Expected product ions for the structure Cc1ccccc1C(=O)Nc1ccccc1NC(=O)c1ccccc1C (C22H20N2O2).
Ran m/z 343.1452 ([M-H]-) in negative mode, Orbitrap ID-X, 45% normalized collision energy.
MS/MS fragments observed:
41.998 [0.092]; 91.055 [0.133]; 133.040 [0.809]; 134.061 [0.080]; 135.045 [0.172]; 207.092 [1.000]; 225.103 [0.310]; 233.072 [0.156]; 251.082 [0.555]; 343.145 [0.538]
